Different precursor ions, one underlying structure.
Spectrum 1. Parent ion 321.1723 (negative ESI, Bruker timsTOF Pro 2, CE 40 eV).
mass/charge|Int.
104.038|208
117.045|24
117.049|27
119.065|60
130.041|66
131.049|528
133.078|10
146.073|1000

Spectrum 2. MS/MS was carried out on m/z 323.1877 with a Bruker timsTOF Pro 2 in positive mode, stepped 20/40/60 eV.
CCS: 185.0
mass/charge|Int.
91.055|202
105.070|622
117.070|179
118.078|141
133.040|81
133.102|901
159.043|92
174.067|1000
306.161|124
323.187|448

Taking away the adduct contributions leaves 322.1796 from 321.1723 as [M-H]-, 322.1804 from 323.1877 as [M+H]+.
formula	C19H22N4O
fragments	from the [M+H]+ precursor, 174.067 C9H8N3O+, 133.102 C10H13+, 117.070 C9H9+, 105.070 C8H9+, 91.055 C7H7+
smiles	CC(C)c1ccc(CNC(=O)c2c[nH]cc2-c2cnn(C)c2)cc1
